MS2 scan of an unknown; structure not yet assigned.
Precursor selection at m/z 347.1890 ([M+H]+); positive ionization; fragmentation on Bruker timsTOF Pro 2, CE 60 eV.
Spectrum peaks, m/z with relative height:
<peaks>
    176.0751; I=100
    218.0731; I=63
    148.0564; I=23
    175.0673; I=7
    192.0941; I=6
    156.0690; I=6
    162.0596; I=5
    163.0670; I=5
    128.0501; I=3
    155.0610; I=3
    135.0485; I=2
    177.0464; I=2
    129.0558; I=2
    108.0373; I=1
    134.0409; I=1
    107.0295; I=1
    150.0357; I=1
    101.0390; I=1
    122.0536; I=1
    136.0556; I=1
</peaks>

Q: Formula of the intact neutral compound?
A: C18H23FN4O2
Q: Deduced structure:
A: O=C(NCc1ccc(-n2ccnc2)c(F)c1)NC1CCC(CO)CC1
